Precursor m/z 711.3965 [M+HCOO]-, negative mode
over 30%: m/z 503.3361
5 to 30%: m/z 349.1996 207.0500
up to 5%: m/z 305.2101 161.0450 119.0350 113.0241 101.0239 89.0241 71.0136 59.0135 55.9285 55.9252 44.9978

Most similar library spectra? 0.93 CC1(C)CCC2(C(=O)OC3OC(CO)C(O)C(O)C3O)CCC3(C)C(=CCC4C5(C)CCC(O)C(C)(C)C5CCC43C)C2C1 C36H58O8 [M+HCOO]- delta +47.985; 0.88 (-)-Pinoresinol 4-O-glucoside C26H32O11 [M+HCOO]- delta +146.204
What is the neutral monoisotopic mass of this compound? 666.3979
Elemental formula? C36H58O11
Determine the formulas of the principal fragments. 503.3361 C30H47O6-; 207.0500 C7H11O7-; 101.0239 C4H5O3-
Which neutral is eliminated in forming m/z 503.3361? C7H12O7
Into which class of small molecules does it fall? Prenol lipids / Triterpenoids
Can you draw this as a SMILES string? CC1(C)CCC2(C(=O)OC3OC(CO)C(O)C(O)C3O)CCC3(C)C(=CCC4C5(C)CC(O)C(O)C(C)(C)C5C(O)CC43C)C2C1O
MS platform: Orbitrap ID-X
Which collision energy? 30% (normalized)
